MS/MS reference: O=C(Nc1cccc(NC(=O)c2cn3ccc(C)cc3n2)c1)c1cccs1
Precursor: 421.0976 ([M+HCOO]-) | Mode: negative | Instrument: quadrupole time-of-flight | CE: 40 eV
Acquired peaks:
[82.997, 9%]
[131.063, 14%]
[159.020, 8%]
[291.088, 100%]
[375.092, 3%]
Ion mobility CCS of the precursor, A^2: 278.3
